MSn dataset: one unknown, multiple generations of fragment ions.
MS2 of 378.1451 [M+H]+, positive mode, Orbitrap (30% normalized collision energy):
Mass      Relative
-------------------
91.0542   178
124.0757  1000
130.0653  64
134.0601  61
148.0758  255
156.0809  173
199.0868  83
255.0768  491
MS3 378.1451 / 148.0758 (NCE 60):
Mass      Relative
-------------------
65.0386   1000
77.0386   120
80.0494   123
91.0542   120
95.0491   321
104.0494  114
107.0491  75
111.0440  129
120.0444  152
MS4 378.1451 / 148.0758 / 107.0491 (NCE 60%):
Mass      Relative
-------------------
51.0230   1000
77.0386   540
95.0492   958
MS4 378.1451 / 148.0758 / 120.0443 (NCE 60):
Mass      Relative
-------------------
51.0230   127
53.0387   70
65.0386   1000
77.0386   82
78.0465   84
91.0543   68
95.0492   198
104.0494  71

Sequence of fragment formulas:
C21H20N3O4+, minus C12H10N2O3 gives C9H10NO+, minus C2H3N gives C7H7O+
C21H20N3O4+, minus C12H10N2O3 gives C9H10NO+, minus C2H4 gives C7H6NO+
FORMULA: C21H19N3O4
CLASS: Carboxylic acids and derivatives / Amino acids, peptides, and analogues
SMILES: CN1C(=O)C(NC(=O)c2cc(Cc3ccccc3)on2)COc2ccccc21
